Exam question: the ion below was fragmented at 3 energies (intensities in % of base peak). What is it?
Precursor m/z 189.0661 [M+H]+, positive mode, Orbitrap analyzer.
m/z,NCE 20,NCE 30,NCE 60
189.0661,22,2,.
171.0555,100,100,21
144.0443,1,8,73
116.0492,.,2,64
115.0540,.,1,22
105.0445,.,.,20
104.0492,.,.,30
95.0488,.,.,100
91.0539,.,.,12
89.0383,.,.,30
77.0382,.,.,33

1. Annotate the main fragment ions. 171.0555 C10H7N2O+, 77.0382 C6H5+
2. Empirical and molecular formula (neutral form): C10H8N2O2
3. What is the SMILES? O=C(O)c1cn[nH]c1-c1ccccc1
4. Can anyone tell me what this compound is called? 3-phenyl-1H-pyrazole-4-carboxylic acid
